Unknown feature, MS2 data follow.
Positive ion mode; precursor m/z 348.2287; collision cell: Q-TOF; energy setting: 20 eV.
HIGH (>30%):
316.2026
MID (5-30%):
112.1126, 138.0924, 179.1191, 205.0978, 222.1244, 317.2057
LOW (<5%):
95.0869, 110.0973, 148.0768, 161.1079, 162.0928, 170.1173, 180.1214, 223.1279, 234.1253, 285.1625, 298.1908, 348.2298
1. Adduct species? [M+H]+
2. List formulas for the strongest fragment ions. 316.2026 C18H26N3O2+; 222.1244 C11H16N3O2+; 179.1191 C10H15N2O+
3. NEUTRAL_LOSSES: CH4O (methanol) to 316.2026
4. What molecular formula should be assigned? C19H29N3O3
5. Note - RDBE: 7
6. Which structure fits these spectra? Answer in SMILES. CNC(=O)c1cccc(CCNC(=O)N2CCCC(C)(OC)CC2)c1
7. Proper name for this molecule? 4-methoxy-4-methyl-N-{2-[3-(methylcarbamoyl)phenyl]ethyl}azepane-1-carboxamide
